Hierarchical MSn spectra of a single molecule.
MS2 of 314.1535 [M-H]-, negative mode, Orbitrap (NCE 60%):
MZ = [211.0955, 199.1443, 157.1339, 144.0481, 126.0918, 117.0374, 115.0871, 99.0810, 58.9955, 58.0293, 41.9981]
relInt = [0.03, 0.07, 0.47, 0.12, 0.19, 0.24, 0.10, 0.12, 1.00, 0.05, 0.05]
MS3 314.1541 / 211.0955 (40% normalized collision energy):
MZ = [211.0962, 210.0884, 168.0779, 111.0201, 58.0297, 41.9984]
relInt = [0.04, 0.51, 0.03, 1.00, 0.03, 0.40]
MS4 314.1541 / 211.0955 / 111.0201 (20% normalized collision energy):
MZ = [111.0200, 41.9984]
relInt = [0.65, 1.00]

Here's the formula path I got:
C14H24N3O3S-, minus C5H11S gives C9H13N3O3-
Formula: C14H25N3O3S
Smiles: CC(=O)NCCCNC(=O)C1CSCN1C(=O)C(C)(C)C
